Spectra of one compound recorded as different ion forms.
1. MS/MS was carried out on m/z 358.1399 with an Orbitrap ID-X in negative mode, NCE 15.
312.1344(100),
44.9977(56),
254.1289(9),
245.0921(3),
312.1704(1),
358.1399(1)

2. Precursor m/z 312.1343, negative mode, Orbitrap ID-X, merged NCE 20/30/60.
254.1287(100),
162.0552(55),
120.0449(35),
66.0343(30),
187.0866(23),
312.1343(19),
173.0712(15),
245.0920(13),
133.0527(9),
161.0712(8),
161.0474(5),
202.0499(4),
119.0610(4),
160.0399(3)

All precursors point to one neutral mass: 313.1417 from 358.1399 as [M+HCOO]-, 313.1416 from 312.1343 as [M-H]-.
formula: C17H19N3O3
fragments: from the [M+HCOO]- precursor, 312.1344 C17H18N3O3-, 254.1289 C15H16N3O-, 245.0921 C13H13N2O3-
smiles: O=C(COc1ccc2c(c1)NC(=O)CC2)NCCn1cccc1
